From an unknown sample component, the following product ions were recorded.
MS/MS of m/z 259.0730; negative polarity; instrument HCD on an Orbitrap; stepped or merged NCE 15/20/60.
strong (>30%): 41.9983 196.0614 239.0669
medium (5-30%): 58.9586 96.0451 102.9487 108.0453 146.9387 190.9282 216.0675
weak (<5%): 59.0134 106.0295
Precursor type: [M-H]-. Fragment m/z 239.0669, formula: C10H11N2O5-. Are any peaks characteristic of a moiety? 41.9983 = cyanate. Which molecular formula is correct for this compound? C10H13FN2O5. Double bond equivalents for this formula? 5. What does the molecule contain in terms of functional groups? alcohol; pyrimidine. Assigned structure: O1C(CO)C(O)C(C)(F)C1n1ccc(=O)[nH]c1=O.
